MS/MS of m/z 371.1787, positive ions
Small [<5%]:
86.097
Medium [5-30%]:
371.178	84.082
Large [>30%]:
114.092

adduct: [M+H]+
candidate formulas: C18H24F2N2O4 (+2.7 ppm), C17H27F4O2P (+8.0 ppm), C23H24F2O2 (-8.1 ppm), C13H23ClN10O (-8.3 ppm), C16H32ClFN2S2 (+9.4 ppm); 74 CHNOPSFCl formulas within 10 ppm
formula: C18H24F2N2O4
fragments: 114.092 C6H12NO+; 86.097 C5H12N+; 84.082 C5H10N+
smiles: CCN1CCOCC1C(=O)N1CCOC(c2cccc(OC(F)F)c2)C1
instrument: Bruker timsTOF Pro 2
collision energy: stepped 20/40/60 eV
ccs: 178.2
